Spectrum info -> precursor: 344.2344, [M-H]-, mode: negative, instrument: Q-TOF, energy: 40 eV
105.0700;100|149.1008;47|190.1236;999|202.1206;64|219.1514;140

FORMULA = C20H31N3O2
GROUPS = amide, urea, benzene ring
SMILES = C1(NC(=O)NCCC(=O)NC(C)c2ccc(CC)cc2)CCCCC1
NAME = 3-[(cyclohexylcarbamoyl)amino]-N-[1-(4-ethylphenyl)ethyl]propanamide
